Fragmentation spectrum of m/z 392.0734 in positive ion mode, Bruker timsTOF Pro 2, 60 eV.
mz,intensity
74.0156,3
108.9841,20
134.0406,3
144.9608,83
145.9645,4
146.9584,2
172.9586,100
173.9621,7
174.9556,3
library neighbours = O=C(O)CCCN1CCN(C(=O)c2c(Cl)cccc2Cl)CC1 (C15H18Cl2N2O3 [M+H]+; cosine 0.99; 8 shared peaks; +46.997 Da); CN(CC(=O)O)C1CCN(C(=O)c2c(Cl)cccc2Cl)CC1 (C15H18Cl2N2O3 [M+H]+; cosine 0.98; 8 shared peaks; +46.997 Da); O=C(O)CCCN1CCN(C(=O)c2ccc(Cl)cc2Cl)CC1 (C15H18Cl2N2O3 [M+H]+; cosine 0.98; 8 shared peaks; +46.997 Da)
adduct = [M+H]+
candidate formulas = C19H16Cl2FN3O (+1.7 ppm), C10H14FN9O3S2 (+4.1 ppm), C11H12F6N5O2P (+7.3 ppm), C18H15F2N3OS2 (+9.4 ppm); 182 CHNOPSFCl formulas within 10 ppm
formula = C19H16Cl2FN3O
fragments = 144.9608 C6H3Cl2+; 134.0406 C8H5FN+; 108.9841 C6H2Cl+
smiles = N#Cc1ccc(F)cc1CN1CCN(C(=O)c2cccc(Cl)c2Cl)CC1
name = 2-{[4-(2,3-dichlorobenzoyl)piperazin-1-yl]methyl}-4-fluorobenzonitrile
